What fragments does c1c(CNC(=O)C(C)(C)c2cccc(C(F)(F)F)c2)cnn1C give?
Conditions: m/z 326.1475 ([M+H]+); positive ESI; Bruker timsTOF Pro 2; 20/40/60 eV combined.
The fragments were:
strong (>30%): 95.0607 [C5H7N2+] 326.1484 [C16H19F3N3O+]
medium (5-30%): 159.0421 187.0735 [C10H10F3+] 306.1416 [C16H18F2N3O+]
weak (<5%): 83.0607 [C4H7N2+]
CCS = 169.8
